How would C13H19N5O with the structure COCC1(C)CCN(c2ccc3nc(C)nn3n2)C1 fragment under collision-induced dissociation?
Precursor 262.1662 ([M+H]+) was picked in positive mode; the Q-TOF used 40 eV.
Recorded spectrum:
82.065 45 C5H8N+
94.040 39
94.066 27 C6H8N+
95.049 33 C6H7O+
96.081 98 C6H10N+
99.081 26 C6H11O+
108.056 28
121.077 27
128.108 44 C7H14NO+
135.067 999 C6H7N4+
162.078 571 C7H8N5+
166.123 104
216.125 145 C11H14N5+
262.167 452 C13H20N5O+
